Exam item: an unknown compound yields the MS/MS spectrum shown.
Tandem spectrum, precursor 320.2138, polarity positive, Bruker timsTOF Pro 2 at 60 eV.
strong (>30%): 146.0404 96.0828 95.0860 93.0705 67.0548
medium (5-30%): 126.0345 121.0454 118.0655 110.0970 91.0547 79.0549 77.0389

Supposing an [M+H]+ ion, M works out to 320.2138 - 1.0073 = 319.2065 Da.
At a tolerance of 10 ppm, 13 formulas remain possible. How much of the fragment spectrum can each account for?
C18H26FN3O +1.7 ppm, 89%
C21H25N3 +5.2 ppm, 65%
C13H29N5O2S +7.3 ppm, 73%
C18H26FN3O accounts for m/z 121.0454 as C8H6F+, something the runner-up C13H29N5O2S cannot do.
Chosen: C18H26FN3O. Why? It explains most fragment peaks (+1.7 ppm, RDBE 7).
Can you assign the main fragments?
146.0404 C9H5FN+, loss of C9H22N2O
110.0970 C7H12N+, loss of C11H15FN2O
96.0828 C6H10N+, loss of C12H17FN2O
95.0860 C7H11+, loss of C11H16FN3O
67.0548 C5H7+, loss of C13H20FN3O
Suggested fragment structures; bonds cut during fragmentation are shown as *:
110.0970 *N1CCCC12CCC2
95.0860 *CCCC1(*)CCC1
67.0548 *CC1(*)CCC1
Final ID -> CN(C)C(CNC(=O)N1CCCC12CCC2)c1ccc(F)cc1 | C18H26FN3O
